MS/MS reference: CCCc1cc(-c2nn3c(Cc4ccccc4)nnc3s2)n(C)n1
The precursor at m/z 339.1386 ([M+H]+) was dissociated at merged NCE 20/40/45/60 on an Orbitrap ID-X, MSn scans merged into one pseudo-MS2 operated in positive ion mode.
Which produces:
strong (>30%): 163.098 339.138
medium (5-30%): 65.038 67.029 91.054 122.071 135.066 297.092
